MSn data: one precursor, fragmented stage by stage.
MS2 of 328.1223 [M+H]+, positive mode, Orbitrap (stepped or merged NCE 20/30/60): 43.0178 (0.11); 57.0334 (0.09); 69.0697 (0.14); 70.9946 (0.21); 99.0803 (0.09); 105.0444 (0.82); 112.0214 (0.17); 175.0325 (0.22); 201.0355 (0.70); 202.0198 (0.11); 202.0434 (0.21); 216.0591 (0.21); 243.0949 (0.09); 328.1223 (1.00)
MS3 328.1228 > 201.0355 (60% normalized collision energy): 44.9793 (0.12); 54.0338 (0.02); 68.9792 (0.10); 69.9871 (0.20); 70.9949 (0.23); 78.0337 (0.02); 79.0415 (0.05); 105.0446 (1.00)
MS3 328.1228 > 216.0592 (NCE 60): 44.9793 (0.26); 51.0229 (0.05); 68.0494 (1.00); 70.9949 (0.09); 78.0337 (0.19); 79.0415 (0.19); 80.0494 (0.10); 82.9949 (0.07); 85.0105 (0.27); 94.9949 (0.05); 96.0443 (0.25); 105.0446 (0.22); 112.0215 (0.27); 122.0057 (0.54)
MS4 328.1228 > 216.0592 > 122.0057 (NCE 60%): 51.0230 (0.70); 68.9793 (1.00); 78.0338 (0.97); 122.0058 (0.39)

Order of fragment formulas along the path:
C16H18N5OS+ -(C6H11N2O)-> C10H7N3S+
C16H18N5OS+ -(C5H8N2O)-> C11H10N3S+
1. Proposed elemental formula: C16H17N5OS
2. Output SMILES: c1(-c2ccccn2)nc(-c2cn(CC3(CC)COC3)nn2)cs1
